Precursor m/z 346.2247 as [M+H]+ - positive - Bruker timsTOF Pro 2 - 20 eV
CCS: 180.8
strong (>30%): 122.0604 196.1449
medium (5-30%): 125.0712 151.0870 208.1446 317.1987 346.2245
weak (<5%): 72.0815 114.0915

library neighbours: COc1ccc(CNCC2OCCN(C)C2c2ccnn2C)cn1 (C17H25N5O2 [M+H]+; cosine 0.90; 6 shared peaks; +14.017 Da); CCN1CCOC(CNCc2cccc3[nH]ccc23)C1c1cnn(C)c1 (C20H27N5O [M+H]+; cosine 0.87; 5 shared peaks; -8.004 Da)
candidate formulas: C15H28FN5O3 (-0.6 ppm), C18H27N5O2 (+2.7 ppm), C12H29F2N5O4 (-3.9 ppm), C13H28ClN9 (+5.2 ppm); 18 CHNOPSFCl formulas within 10 ppm
formula: C18H27N5O2
smiles: CCN1CCOC(CNCc2ccc(OC)nc2)C1c1ccnn1C
name: {[(2S,3S)-4-ethyl-3-(1-methyl-1H-pyrazol-5-yl)morpholin-2-yl]methyl}[(6-methoxypyridin-3-yl)methyl]amine
